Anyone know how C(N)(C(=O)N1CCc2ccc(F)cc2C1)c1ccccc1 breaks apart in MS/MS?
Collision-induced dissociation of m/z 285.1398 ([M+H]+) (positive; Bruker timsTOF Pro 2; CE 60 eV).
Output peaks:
+ ≤ 5 %:
117.0582	118.0661
++ 5–30 %:
79.0555	115.0552	77.0401	148.0568	103.0559	109.0456	135.0611	108.0379
+++ > 30 %:
91.0555	135.0488	150.0720	123.0616	106.0661	133.0459
